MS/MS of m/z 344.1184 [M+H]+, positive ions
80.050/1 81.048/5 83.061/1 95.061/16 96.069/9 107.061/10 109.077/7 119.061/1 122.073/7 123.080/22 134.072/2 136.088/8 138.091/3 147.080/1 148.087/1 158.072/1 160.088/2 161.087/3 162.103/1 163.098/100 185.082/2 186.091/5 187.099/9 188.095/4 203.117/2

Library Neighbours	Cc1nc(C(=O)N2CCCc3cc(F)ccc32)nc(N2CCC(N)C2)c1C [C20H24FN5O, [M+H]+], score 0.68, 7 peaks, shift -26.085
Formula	C16H17N5O2S
Fragments	187.099 C10H11N4+, 109.077 C6H9N2+, 107.061 C6H7N2+, 95.061 C5H7N2+
Groups	sulfonamide, benzene ring, pyrazole, pyrimidine
Smiles	Cc1cc(C)nc(-n2nc(C)cc2NS(=O)(=O)c2ccccc2)n1
Instrument	Bruker timsTOF Pro 2
Collision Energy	60 eV
Ccs	179.6
